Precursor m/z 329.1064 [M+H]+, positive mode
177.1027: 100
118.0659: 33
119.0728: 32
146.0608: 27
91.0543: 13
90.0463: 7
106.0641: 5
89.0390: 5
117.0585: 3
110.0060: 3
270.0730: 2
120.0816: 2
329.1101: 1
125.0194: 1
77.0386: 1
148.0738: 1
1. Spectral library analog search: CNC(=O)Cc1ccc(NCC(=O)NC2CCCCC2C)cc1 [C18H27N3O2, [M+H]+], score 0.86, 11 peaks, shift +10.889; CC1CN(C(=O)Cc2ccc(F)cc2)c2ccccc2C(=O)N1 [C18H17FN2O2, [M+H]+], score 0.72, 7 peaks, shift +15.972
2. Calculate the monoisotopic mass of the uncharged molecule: 328.0994
3. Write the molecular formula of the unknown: C16H16N4O2S
4. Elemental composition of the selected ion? C16H17N4O2S+
5. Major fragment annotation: 177.1027 C10H13N2O+; 146.0608 C9H8NO+; 119.0728 C8H9N+; 118.0659 C8H8N+; 91.0543 C7H7+
6. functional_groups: amide; aniline nitrogen; benzene ring; thiophene
7. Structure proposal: CNC(=O)Cc1ccc(NCc2nc(-c3cccs3)no2)cc1
8. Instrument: Bruker timsTOF Pro 2
9. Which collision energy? 20/40/60 eV combined
10. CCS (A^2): 178.5
